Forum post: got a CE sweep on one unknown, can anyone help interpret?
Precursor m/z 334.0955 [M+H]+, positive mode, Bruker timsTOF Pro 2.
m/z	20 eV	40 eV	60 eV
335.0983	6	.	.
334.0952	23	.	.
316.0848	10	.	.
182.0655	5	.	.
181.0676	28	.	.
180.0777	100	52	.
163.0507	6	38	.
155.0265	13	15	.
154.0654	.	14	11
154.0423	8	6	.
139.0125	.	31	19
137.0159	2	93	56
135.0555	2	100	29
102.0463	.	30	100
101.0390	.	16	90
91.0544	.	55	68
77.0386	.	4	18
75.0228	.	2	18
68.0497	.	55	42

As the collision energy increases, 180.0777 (C8H10N3O2+) gives way to 102.0463 (C8H6+) as the dominant ion.
Q: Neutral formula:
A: C16H16ClN3O3
Q: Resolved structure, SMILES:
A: O=C(NC(CO)c1cccc(Cl)c1)c1cc(=O)[nH]c(C2CC2)n1
Q: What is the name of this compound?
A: N-[1-(3-chlorophenyl)-2-hydroxyethyl]-2-cyclopropyl-6-oxo-1,6-dihydropyrimidine-4-carboxamide
